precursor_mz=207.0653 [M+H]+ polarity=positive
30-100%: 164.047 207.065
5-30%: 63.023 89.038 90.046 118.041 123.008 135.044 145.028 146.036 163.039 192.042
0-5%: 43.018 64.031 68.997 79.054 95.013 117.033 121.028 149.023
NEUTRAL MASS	206.0579
FORMULA	C11H10O4
NP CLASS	Polyketides; Chromanes; Chromones
SMILES	COc1cc(O)c2c(=O)cc(C)oc2c1
NAME	Eugenin
REPORTED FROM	Syzygium aromaticum, Harrisonia perforata, Baeckea frutescens and 1 more
INSTRUMENT	Orbitrap ID-X, MSn scans merged into one pseudo-MS2
COLLISION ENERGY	stepped or merged NCE 20/40/60
